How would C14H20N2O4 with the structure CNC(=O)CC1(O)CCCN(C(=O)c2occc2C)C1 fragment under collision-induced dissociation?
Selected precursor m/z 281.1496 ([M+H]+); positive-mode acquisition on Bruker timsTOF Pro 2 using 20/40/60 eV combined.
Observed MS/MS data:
strong (>30%): 109.0288 263.1398
medium (5-30%): 181.0981 281.1501 138.0916 232.0971
weak (<5%): 137.1079 81.0336 199.1079 155.1189 204.1025 96.0811 81.0698 245.1290 126.0919
CCS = 160.2
